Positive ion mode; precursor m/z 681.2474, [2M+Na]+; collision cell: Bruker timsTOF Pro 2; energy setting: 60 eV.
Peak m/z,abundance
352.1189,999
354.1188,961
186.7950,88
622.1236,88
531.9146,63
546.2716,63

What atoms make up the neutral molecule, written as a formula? C18H20ClN3O
Note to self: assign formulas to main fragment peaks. 352.1189 C18H20ClN3NaO+
